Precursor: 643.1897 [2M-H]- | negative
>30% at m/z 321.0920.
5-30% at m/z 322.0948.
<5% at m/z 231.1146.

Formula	C15H18N2O4S
Fragments	231.1146 C13H15N2O2-
Smiles	C1(NC(=O)c2ccc(CNC(C)=O)cc2)(C(=O)O)CCSC1
Instrument	Bruker timsTOF Pro 2
Collision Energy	20 eV
Ccs	243.5
